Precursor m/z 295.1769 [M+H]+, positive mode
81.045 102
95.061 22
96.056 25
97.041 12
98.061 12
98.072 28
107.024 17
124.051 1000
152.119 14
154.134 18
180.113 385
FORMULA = C14H22N4O3
PRECURSOR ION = C14H23N4O3+
RDBE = 6
GROUPS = carboxylic acid; urea; pyrazole
SMILES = CCCCn1ncc(NC(=O)NC2CC(C(=O)O)C2)c1C
INSTRUMENT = Bruker timsTOF Pro 2
COLLISION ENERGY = 40 eV
CCS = 180.6
